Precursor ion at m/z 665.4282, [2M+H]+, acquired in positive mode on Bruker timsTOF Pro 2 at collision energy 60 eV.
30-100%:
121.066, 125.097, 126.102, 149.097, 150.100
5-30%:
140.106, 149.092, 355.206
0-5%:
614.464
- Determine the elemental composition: C19H28N2O3
- Peak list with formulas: 149.097 C10H13O+, 140.106 C8H14NO+, 125.097 C8H13O+, 121.066 C8H9O+
- Structure, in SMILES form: CC1(C)C(NC(=O)NC(CC)c2ccccc2OC)C2CCOC21
